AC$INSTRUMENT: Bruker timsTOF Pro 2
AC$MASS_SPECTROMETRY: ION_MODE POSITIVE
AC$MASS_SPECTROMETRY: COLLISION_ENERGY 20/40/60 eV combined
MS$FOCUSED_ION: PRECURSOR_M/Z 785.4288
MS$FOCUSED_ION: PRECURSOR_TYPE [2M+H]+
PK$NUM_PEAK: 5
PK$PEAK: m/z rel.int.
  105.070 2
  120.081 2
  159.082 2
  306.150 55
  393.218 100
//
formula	C24H28N2O3
smiles	Cc1ccc2c(CC(=O)NCc3ccc(CN4CCOCC4)cc3)coc2c1C
